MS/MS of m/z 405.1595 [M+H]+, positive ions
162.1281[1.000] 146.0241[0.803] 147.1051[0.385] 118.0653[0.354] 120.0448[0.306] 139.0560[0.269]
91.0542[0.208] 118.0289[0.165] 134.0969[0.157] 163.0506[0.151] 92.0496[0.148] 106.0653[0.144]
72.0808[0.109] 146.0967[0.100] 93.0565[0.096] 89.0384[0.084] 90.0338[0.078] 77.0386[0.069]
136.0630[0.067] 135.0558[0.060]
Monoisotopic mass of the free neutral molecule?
404.1518
Which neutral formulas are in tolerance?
C19H24N4O4S (+1.0 ppm), C13H30Cl2N6O2S (-1.4 ppm), C16H22F2N4O6 (+3.7 ppm), C19H21FN4O5 (+6.5 ppm), C20H28ClF2O2P (+9.6 ppm); 148 CHNOPSFCl formulas within 10 ppm
State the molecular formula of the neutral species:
C19H24N4O4S
What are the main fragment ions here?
146.0241 C8H4NO2+; 120.0448 C7H6NO+; 118.0653 C8H8N+
Connectivity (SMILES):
C(C)N(CC)S(=O)(=O)c1ccc(CNC(=O)c2cccc(NC(N)=O)c2)cc1
So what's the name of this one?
3-(carbamoylamino)-N-{[4-(diethylsulfamoyl)phenyl]methyl}benzamide
Instrument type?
Bruker timsTOF Pro 2
Collision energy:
60 eV
CCS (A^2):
189.2
